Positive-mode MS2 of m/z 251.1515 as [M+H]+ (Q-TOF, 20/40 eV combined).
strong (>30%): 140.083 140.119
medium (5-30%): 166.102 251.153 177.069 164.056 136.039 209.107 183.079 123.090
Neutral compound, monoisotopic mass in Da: 250.1430
Which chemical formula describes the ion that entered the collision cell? C12H19N4O2+
Note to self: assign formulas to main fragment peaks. 209.107 C9H13N4O2+, 140.083 C6H10N3O+
Looking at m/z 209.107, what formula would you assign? C9H13N4O2+
Precursor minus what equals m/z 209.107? C3H6
Which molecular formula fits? C12H18N4O2
What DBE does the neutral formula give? 6
Substructure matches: urea
Which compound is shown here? 1-[(5-cyclopropyl-1,2,4-oxadiazol-3-yl)methyl]-3-[(1S)-1-cyclopropylethyl]urea
Which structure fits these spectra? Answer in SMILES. CC(NC(=O)NCc1noc(C2CC2)n1)C1CC1
